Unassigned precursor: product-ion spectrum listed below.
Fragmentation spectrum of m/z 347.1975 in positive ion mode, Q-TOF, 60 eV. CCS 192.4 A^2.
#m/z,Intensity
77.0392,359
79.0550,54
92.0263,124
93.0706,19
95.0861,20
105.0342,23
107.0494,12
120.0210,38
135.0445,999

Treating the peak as [M+H]+ leaves a neutral of 347.1975 - 1.0073 = 346.1902 Da.
Elemental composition C19H26N2O4 (+2.8 ppm, RDBE 8), picked from 39 formulas within 10 ppm.
With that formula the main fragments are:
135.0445 C8H7O2+, loss of C11H20N2O2; methylenedioxybenzyl or methoxybenzoyl
120.0210 C7H4O2+, loss of C12H23N2O2
92.0263 C6H4O+, loss of C13H23N2O3
79.0550 C6H7+, loss of C13H20N2O4
77.0392 C6H5+, loss of C13H22N2O4; phenyl
Fragment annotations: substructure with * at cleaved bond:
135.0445 *C(=O)c1ccccc1OC
120.0210 *Oc1ccccc1C(*)=O
92.0263 *Oc1ccccc1*
77.0392 *c1ccccc1*
Verdict: COc1ccccc1C(=O)NCC(=O)NC1CCOC2(CCCC2)C1 (formula C19H26N2O4).
